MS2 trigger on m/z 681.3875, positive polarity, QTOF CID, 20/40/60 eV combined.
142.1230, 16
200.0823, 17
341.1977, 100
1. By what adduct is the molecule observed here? [2M+H]+
2. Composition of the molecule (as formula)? C19H24N4O2
3. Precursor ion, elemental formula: C38H49N8O4+
4. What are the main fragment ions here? 341.1977 C19H25N4O2+; 200.0823 C11H10N3O+; 142.1230 C8H16NO+
5. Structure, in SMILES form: Cn1ncc(NC(=O)N2CCOCC3(CCC3)C2)c1-c1ccccc1
